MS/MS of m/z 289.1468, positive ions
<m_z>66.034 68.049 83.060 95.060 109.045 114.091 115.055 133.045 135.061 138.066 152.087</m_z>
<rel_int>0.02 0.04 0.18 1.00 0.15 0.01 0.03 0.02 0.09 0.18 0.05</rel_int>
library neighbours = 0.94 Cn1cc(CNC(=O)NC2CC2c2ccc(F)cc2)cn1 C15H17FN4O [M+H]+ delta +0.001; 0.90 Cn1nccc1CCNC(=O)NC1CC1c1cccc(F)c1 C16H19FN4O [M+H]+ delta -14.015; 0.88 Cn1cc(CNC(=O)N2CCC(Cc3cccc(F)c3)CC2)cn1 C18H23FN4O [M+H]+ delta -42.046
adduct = [M+H]+
formula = C15H17FN4O
fragments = 152.087 C9H11FN+; 138.066 C6H8N3O+; 135.061 C9H8F+; 115.055 C9H7+; 109.045 C7H6F+; 95.060 C5H7N2+; 83.060 C4H7N2+; 68.049 C4H6N+
diagnostic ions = 109.045 = fluorobenzyl
smiles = Cc1n[nH]cc1CNC(=O)NC1CC1c1cccc(F)c1
instrument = Bruker timsTOF Pro 2
collision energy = 40 eV
ccs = 175.6
